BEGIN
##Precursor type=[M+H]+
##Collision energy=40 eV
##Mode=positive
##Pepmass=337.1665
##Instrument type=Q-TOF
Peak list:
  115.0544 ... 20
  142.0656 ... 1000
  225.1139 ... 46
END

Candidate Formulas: C12H20N10S (-0.3 ppm), C19H20N4O2 (+1.8 ppm), C14H21ClN8 (+4.3 ppm), C15H26ClFN2O3 (-7.1 ppm), C17H30Cl2O2 (-9.1 ppm); 44 CHNOPSFCl formulas within 10 ppm
Formula: C19H20N4O2
Name: 2-(oxolan-2-yl)-N-{1-[(quinolin-8-yl)methyl]-1H-pyrazol-3-yl}acetamide
Smiles: O=C(CC1CCCO1)Nc1ccn(Cc2cccc3cccnc23)n1
